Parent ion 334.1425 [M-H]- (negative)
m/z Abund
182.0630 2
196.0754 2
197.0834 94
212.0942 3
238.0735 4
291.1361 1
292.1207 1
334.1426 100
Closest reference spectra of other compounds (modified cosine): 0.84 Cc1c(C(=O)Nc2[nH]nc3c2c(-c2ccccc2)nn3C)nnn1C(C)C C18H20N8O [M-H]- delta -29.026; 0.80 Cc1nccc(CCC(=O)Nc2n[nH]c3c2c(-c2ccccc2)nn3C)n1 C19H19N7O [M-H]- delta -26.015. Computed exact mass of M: 335.1495. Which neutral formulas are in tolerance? C17H17N7O (+0.9 ppm), C13H22FN3O6 (+1.5 ppm), C8H23ClFN7O4 (+4.1 ppm), C9H24ClF2N7S (+8.1 ppm); 45 CHNOPSFCl formulas within 10 ppm. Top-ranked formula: C17H17N7O. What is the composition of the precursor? C17H16N7O-. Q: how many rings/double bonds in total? 13. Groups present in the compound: amide; benzene ring; imidazole; pyrazole. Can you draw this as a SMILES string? O=C(Cc1cncn1C)Nc1n[nH]c2c1c(-c1ccccc1)nn2C. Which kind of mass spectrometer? Bruker timsTOF Pro 2. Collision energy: 20 eV. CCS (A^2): 187.7.
